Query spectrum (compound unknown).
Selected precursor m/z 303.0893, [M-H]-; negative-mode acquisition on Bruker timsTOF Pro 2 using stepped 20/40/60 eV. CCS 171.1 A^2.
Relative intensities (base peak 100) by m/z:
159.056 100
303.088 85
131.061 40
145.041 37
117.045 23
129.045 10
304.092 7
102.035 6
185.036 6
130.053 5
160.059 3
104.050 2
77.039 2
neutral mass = 304.0960
precursor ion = C17H11N4O2-
fragments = 185.036 C10H5N2O2-, 159.056 C9H7N2O-, 145.041 C8H5N2O-, 131.061 C8H7N2-, 130.053 C8H6N2-, 129.045 C8H5N2-, 117.045 C7H5N2-, 102.035 C7H4N-
formula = C17H12N4O2
rdbe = 14
groups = amide, nitrile, benzene ring
smiles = N#Cc1ccc(NC(=O)Cn2c(=O)cnc3ccccc32)cc1
name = N-(4-cyanophenyl)-2-(2-oxo-1,2-dihydroquinoxalin-1-yl)acetamide
